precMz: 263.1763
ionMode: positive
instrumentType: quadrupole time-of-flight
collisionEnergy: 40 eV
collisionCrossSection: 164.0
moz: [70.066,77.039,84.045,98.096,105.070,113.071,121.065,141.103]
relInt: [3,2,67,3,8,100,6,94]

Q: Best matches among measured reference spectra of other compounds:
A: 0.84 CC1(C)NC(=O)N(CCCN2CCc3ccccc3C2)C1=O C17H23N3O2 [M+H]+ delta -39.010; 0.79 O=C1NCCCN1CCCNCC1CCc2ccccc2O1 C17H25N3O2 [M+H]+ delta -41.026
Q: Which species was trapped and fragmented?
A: [M+H]+
Q: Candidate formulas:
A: C12H23FN2O3 (-0.9 ppm), C13H27O3P (-2.9 ppm), C15H22N2O2 (+3.4 ppm), C10H23ClN6 (+6.7 ppm); 8 CHNOPSFCl formulas within 10 ppm
Q: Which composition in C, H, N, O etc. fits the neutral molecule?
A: C15H22N2O2
Q: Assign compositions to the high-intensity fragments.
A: 141.103 C7H13N2O+; 121.065 C8H9O+; 113.071 C5H9N2O+; 105.070 C8H9+; 84.045 C4H6NO+; 70.066 C4H8N+
Q: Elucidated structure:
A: Cc1cccc(C)c1OCC(C)NC(=O)N1CCC1
Q: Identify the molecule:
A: N-[1-(2,6-dimethylphenoxy)propan-2-yl]azetidine-1-carboxamide
